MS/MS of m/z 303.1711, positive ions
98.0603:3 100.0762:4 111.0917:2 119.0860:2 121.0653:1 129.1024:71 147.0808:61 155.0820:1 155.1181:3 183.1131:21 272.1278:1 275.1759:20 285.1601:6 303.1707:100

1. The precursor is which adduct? [M+H]+
2. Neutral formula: C17H22N2O3
3. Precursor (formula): C17H23N2O3+
4. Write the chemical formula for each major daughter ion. 183.1131 C9H15N2O2+, 147.0808 C10H11O+, 129.1024 C6H13N2O+
5. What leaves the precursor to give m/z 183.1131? C8H8O
6. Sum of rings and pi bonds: 8
7. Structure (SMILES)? CNC(=O)C1CCN(C(=O)C2CCc3cc(C)ccc3O2)C1
8. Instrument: Bruker timsTOF Pro 2
9. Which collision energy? 20 eV
10. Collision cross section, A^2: 172.8
